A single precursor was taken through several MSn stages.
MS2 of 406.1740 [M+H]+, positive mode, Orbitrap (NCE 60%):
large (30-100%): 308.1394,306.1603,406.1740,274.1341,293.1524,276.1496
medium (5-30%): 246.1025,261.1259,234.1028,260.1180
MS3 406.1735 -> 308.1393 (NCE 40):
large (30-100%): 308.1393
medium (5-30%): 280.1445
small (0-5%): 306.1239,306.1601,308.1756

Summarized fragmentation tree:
C21H23F3N3O2+ -(C3H5F3)-> C18H18N3O2+
FORMULA: C21H22F3N3O2
SMILES: COc1ccc(-c2c(C#N)c(N)nc3c2CCCCC3)cc1COCC(F)(F)F
